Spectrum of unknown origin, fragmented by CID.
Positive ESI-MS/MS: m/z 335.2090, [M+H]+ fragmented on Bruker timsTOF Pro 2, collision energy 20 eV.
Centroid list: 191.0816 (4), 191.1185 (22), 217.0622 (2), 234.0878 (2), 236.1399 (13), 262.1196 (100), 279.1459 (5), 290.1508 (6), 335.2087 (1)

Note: [M+H]+ assumed; M = 335.2090 - 1.0073 = 334.2017 Da.
My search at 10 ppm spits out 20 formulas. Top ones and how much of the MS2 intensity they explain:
C10H26N10OS +1.6 ppm, 70%
C17H26N4O3 +3.7 ppm, 99%
C15H28F2N4S +4.3 ppm, 73%
C10H23FN10O2 +8.3 ppm, 23%
C22H26N2O -8.3 ppm, 14%
Fragment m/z 191.1185 (C11H15N2O+) is derivable from C17H26N4O3 only; C15H28F2N4S lacks the atoms for it.
Record: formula C17H26N4O3; mass accuracy +3.7 ppm; RDBE 7; chosen by fragment support.
Working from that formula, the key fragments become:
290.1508 C15H20N3O3+, loss of dimethylamine or ethylamine (C2H7N)
279.1459 C13H19N4O3+, loss of butene (C4H8)
262.1196 C13H16N3O3+, loss of C4H11N
236.1399 C12H18N3O2+, loss of C5H9NO
191.1185 C11H15N2O+, loss of C6H12N2O2
Interpreted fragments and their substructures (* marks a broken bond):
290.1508 *C(=O)c1ccc(C)c(NCC(=O)NC(=O)NC(C)(C)C)c1
279.1459 *NC(=O)NC(=O)CNc1cc(C(=O)N(C)C)ccc1C
262.1196 *C(=O)NC(=O)CNc1cc(C(=O)N(C)C)ccc1C
236.1399 *NC(=O)CNc1cc(C(=O)N(C)C)ccc1C
Identified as 3-({2-[(tert-butylcarbamoyl)amino]-2-oxoethyl}amino)-N,N,4-trimethylbenzamide (C17H26N4O3); SMILES: Cc1ccc(C(=O)N(C)C)cc1NCC(=O)NC(=O)NC(C)(C)C
